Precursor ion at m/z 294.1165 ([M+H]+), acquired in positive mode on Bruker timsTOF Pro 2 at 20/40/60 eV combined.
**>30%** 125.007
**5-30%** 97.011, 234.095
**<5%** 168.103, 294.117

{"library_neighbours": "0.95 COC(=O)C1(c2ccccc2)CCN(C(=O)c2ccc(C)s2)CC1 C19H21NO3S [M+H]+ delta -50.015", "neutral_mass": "293.1086", "candidate_formulas": "C15H19NO3S (+2.2 ppm), C10H20ClN5OS (+5.2 ppm), C12H17F2NO5 (+6.0 ppm), C7H15F4N5O3 (-6.4 ppm), C14H22Cl2FN (-7.2 ppm); 25 CHNOPSFCl formulas within 10 ppm", "formula": "C15H19NO3S", "smiles": "COC(=O)C1C2CCCC2CN1C(=O)c1sccc1C"}
